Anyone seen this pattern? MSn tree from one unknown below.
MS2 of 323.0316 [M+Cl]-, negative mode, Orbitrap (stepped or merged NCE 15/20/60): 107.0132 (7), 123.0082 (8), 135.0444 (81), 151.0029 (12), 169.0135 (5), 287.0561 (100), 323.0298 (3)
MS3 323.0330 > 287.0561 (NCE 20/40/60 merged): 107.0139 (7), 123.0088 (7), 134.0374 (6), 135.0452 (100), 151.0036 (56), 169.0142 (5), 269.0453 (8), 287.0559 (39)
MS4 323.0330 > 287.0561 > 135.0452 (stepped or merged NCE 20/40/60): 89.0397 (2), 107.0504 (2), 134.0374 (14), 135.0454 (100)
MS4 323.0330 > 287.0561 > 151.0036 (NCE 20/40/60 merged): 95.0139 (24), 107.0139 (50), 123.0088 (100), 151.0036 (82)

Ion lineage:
C15H12ClO6- -(ClH)-> C15H11O6- -(C7H4O4)-> C8H7O2-
C15H12ClO6- -(ClH)-> C15H11O6- -(C8H8O2)-> C7H3O4-
{"formula": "C15H12O6", "class": "Phenylpropanoids and polyketides / Flavonoids", "np_class": "Shikimates and Phenylpropanoids; Flavonoids; Flavanones", "smiles": "O=C1CC(c2ccc(O)c(O)c2)Oc2c1ccc(O)c2O", "name": "Isookanin"}
